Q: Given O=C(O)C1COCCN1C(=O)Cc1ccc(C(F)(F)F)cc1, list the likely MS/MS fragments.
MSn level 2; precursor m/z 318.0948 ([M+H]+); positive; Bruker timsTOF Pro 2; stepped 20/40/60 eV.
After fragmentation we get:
- 86.0603 / 88.4
- 109.0451 / 28.4
- 119.0296 / 4.1
- 132.0660 / 76.7
- 139.0357 / 3.2
- 159.0419 / 100.0
- 272.0898 / 20.5
- 300.0845 / 2.3
- 318.0952 / 9.2
CCS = 169.3
